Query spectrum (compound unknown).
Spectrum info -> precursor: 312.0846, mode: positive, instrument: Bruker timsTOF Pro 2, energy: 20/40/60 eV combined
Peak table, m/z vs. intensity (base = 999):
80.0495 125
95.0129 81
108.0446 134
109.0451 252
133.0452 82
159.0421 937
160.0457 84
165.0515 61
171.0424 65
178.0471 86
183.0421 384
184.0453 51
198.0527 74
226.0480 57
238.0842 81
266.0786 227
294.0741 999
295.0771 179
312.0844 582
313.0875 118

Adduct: [M+H]+
Formula: C15H12F3NO3
Smiles: O=C(O)C1CC1C(=O)NCC#Cc1ccc(C(F)(F)F)cc1
